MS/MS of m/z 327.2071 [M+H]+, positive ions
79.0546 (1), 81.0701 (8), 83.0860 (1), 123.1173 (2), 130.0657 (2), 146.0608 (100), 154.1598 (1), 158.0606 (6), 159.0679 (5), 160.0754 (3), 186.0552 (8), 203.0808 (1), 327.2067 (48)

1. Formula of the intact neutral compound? C20H26N2O2
2. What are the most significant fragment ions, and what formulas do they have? 186.0552 C11H8NO2+; 146.0608 C9H8NO+; 81.0701 C6H9+
3. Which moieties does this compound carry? amide; benzene ring; pyridine
4. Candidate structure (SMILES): C(CNC(=O)Cn1ccc(=O)c2ccccc21)CC1CCCCC1
5. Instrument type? Bruker timsTOF Pro 2
6. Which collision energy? 40 eV
7. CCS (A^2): 189.6
